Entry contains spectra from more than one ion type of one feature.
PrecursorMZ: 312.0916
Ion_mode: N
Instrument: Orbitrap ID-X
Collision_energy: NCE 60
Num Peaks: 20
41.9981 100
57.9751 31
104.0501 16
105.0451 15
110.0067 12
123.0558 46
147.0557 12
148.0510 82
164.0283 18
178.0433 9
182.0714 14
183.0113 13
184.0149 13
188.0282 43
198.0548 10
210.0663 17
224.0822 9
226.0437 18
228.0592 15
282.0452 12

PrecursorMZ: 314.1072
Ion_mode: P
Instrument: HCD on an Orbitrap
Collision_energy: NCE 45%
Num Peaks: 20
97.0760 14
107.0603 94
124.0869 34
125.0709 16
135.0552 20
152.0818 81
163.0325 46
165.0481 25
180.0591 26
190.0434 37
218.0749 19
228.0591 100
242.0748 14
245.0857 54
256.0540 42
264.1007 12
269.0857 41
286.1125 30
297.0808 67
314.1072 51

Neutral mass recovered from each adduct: 313.0989 from 312.0916 as [M-H]-, 313.0999 from 314.1072 as [M+H]+.
Formula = C15H15N5OS
Fragments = from the [M-H]- precursor, 188.0282 C9H6N3S-; 164.0283 C7H6N3S-; 148.0510 C7H6N3O-; 123.0558 C6H7N2O-; 41.9981 CNO-
Smiles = c1(C)c(C)sc2ncnc(N3Cc4nc(C)[nH]c(=O)c4C3)c12
